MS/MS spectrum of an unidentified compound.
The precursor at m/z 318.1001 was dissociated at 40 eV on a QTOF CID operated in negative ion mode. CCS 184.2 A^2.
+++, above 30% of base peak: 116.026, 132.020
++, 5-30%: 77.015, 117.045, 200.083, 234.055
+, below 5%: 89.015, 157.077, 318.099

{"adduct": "[M-H]-", "formula": "C17H13N5O2", "smiles": "N#Cc1c[nH]c(-c2nc(-c3ccc(C(=O)NC4CC4)cc3)no2)c1"}
